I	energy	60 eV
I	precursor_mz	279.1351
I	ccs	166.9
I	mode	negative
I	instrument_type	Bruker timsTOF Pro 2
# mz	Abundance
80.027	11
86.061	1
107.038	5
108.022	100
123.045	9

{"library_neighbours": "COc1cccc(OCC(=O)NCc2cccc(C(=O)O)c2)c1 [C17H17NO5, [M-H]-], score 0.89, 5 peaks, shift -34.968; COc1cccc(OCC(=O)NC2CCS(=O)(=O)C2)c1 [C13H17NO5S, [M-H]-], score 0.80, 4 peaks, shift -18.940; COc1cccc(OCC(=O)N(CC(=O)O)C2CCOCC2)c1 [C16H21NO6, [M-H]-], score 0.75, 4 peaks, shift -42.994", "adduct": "[M-H]-", "formula": "C14H20N2O4", "smiles": "COc1cccc(OCC(=O)NCC(C)(C)C(N)=O)c1", "name": "3-[2-(3-methoxyphenoxy)acetamido]-2,2-dimethylpropanamide"}
